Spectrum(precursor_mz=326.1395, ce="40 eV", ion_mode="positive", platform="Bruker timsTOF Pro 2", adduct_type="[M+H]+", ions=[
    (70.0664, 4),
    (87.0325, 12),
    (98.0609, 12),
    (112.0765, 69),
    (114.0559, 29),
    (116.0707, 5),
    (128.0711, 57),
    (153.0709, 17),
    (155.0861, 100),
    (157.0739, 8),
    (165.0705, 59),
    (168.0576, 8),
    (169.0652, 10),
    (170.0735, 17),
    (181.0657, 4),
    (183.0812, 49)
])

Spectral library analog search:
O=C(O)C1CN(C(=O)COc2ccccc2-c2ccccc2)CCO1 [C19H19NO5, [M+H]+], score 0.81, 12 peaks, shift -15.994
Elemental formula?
C19H19NO4
Please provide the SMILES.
O=C(O)C1CCN(C(=O)COc2ccccc2-c2ccccc2)C1
